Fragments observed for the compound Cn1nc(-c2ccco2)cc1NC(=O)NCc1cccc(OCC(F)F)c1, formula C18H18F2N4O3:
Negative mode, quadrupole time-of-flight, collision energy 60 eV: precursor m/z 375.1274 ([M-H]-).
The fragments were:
# large (> 30 %)
147.044 [C9H7O2-]
# medium (5–30 %)
118.030 [C7H4NO-] / 160.052 [C8H6N3O-] / 162.068 [C8H8N3O-]
# small (≤ 5 %)
94.030
